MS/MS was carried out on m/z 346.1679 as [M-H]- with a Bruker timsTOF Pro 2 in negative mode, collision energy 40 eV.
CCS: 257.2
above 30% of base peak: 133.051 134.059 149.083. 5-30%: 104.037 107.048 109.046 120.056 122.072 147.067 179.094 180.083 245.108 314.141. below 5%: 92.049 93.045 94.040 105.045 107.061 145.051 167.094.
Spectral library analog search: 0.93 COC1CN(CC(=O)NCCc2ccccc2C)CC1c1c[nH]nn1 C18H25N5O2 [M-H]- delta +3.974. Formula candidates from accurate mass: C17H22FN5O2 (-1.7 ppm), C14H26ClN5O3 (+7.9 ppm), C20H26FNOS (+9.4 ppm), C12H22FN7O4 (+9.9 ppm); 40 CHNOPSFCl formulas within 10 ppm. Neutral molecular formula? C17H22FN5O2. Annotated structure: COC1CN(CC(=O)NCc2ccc(C)c(F)c2)CC1c1c[nH]nn1.
